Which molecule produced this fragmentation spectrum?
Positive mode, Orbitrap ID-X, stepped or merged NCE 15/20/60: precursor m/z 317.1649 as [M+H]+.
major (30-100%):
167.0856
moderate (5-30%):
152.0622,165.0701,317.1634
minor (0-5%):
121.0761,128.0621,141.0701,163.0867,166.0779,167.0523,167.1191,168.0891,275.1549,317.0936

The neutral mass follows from [M+H]+ as 317.1649 - 1.0073 = 316.1576 Da.
We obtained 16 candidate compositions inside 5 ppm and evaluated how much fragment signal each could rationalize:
C21H20N2O +0.2 ppm, 98%
C11H18F2N8O +1.5 ppm, 97%
C18H21FN2O2 -3.4 ppm, 99%
Fragment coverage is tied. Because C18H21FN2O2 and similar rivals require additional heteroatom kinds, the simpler C21H20N2O is chosen (+0.2 ppm; RDBE 13).
Here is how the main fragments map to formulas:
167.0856 C13H11+, loss of C8H10N2O
165.0701 C13H9+, loss of C8H12N2O
163.0867 C9H11N2O+, loss of C12H10
152.0622 C12H8+, loss of C9H13N2O
Bond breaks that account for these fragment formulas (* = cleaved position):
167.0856 *Cc1ccc(-c2ccccc2)cc1
165.0701 *Cc1ccc(-c2ccccc2)cc1
163.0867 *CNc1ccc(NC(C)=O)cc1
152.0622 *c1ccc(-c2ccccc2)cc1
The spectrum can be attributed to N-{4-[([1,1'-biphenyl]-4-ylmethyl)amino]phenyl}acetamide, C21H20N2O, CC(=O)Nc1ccc(NCc2ccc(-c3ccccc3)cc2)cc1.
